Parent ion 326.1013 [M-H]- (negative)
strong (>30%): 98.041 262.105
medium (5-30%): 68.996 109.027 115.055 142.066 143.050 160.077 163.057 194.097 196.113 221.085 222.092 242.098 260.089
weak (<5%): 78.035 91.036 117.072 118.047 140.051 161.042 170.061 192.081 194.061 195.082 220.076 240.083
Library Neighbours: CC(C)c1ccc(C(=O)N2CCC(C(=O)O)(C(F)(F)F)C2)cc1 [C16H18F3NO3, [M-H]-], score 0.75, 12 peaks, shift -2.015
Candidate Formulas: C16H16F3NO3 (+1.1 ppm), C11H23ClN3O4P (-8.8 ppm), C8H17F4N3O6 (+9.9 ppm); 54 CHNOPSFCl formulas within 10 ppm
Formula: C16H16F3NO3
Fragments: 262.105 C15H14F2NO-; 222.092 C15H12NO-; 109.027 C4H4F3-
Smiles: O=C(c1ccc2c(c1)CCC2)N1CCC(C(=O)O)(C(F)(F)F)C1
Instrument: Bruker timsTOF Pro 2
Collision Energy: 40 eV
Ccs: 177.0
